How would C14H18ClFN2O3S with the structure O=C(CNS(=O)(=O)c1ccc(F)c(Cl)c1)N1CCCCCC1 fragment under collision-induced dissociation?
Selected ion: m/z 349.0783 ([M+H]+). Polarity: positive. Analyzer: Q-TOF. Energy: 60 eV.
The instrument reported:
192.953:3 156.997:18 128.991:100 108.984:17 100.112:11 98.096:5 93.014:3 83.085:2 74.015:4
Ion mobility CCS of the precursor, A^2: 178.1
